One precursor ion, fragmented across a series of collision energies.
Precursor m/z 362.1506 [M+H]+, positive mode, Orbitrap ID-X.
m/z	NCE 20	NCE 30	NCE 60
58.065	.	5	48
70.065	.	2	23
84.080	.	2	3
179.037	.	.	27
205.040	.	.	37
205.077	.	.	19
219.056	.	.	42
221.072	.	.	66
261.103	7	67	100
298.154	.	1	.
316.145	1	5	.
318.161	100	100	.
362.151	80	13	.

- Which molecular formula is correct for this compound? C18H20FN3O4
- Compound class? Organoheterocyclic compounds > Quinolines and derivatives > Quinoline carboxylic acids
- Give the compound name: Levofloxacin
- Structure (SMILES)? CC1COc2c(N3CCN(C)CC3)c(F)cc3c(=O)c(C(=O)O)cn1c23
